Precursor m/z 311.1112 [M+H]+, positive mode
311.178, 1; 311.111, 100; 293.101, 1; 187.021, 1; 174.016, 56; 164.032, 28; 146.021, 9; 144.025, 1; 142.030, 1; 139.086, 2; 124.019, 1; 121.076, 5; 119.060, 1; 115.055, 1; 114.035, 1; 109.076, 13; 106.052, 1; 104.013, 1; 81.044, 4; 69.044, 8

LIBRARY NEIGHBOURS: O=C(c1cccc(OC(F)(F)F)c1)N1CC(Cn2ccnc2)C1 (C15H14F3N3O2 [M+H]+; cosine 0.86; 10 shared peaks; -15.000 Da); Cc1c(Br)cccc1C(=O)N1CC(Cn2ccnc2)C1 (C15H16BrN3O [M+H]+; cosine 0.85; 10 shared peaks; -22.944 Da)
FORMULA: C14H13F3N4O
FRAGMENTS: 174.016 C7H3F3NO+, 146.021 C6H3F3N+, 121.076 C7H9N2+, 109.076 C6H9N2+, 81.044 C4H5N2+, 69.044 C3H5N2+
SMILES: O=C(c1ccc(C(F)(F)F)nc1)N1CC(Cn2ccnc2)C1
INSTRUMENT: Orbitrap ID-X
COLLISION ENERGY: NCE 20/45/60 merged
